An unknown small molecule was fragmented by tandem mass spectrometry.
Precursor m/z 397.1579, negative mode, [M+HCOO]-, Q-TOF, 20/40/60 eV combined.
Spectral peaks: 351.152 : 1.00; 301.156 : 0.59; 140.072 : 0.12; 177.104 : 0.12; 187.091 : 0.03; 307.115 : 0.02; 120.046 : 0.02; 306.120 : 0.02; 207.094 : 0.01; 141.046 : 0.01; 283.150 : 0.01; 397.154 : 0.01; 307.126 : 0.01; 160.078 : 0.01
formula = C18H22F2N2O3
smiles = c1ccc(N2CCC(NC(=O)C3CC4CCC3O4)C2)c(OC(F)F)c1
name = N-{1-[2-(difluoromethoxy)phenyl]pyrrolidin-3-yl}-7-oxabicyclo[2.2.1]heptane-2-carboxamide
